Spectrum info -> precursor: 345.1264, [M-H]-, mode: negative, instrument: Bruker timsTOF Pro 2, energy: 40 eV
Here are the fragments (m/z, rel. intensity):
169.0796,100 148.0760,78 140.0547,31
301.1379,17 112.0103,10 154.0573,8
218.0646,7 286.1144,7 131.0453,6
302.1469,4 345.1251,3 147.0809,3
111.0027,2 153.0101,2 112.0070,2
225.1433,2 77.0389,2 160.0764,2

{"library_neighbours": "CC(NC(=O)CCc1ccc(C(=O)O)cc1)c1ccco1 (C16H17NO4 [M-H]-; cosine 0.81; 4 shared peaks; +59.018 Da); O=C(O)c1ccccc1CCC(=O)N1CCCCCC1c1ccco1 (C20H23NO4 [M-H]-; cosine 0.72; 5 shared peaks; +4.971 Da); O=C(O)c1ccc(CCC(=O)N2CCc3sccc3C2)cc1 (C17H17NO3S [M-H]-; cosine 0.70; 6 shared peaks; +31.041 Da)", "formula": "C18H22N2O3S", "smiles": "c1cc(C(=O)O)ccc1CCC(=O)NCc1csc(C(C)(C)C)n1"}
